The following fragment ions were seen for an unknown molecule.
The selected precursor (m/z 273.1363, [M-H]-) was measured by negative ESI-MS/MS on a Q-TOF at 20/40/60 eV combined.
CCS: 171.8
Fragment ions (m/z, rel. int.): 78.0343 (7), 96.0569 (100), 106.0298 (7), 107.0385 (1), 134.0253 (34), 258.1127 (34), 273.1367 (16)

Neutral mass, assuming [M-H]-: 273.1363 + 1.0073 = 274.1436 Da.
Accurate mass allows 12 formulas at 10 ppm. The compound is C14H18N4O2 (+2.2 ppm, 8 rings plus double bonds).
Breaking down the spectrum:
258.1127 C13H14N4O2-, loss of a methyl radical (CH3)
134.0253 C7H4NO2-, loss of C7H13N3
106.0298 C6H4NO-, loss of C8H13N3O
96.0569 C4H6N3-, loss of C10H11NO2
78.0343 C5H4N-, loss of C9H13N3O2
ID: COc1ccc(NC(=O)CCn2nc(C)nc2C)cc1  FORMULA: C14H18N4O2
